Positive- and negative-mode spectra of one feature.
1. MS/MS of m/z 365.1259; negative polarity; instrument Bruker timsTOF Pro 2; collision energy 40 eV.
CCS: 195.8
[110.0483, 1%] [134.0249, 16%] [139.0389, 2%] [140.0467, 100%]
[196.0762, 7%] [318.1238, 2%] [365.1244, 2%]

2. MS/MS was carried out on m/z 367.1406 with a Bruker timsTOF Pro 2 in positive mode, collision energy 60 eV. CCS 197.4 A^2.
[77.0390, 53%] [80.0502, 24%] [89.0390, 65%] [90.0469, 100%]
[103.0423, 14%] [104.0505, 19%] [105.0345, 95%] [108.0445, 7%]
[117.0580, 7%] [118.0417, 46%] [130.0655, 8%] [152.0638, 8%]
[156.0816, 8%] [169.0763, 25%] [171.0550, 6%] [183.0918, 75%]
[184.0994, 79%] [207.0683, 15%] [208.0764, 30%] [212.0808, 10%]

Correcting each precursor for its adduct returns 366.1332 from 365.1259 as [M-H]-, 366.1333 from 367.1406 as [M+H]+.
- Determine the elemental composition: C19H18N4O4
- Annotate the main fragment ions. from the [M-H]- precursor, 196.0762 C13H10NO-, 140.0467 C5H6N3O2-, 134.0249 C7H4NO2-
- Structural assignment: Cc1nn(Cc2ccc(C(=O)Nc3ccccc3O)cc2)c(C)c1[N+](=O)[O-]
